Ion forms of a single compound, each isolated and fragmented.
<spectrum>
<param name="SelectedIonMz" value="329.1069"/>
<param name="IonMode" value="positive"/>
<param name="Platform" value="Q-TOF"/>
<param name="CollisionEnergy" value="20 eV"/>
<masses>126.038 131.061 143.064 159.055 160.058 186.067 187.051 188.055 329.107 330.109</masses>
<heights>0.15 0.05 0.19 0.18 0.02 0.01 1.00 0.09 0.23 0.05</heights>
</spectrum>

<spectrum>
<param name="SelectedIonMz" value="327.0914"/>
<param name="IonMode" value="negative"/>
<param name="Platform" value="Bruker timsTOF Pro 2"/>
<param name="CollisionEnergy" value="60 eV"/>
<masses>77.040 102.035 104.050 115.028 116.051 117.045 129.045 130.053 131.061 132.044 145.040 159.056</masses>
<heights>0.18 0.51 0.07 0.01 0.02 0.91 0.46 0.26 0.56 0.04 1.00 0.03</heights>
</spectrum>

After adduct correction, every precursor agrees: 328.0996 from 329.1069 as [M+H]+, 328.0987 from 327.0914 as [M-H]-.
FORMULA	C16H16N4O2S
FRAGMENTS	from the [M-H]- precursor, 145.040 C8H5N2O-; 131.061 C8H7N2-; 130.053 C8H6N2-; 117.045 C7H5N2-
SMILES	Cc1nc(CNC(=O)Cn2c(=O)cnc3ccccc32)sc1C
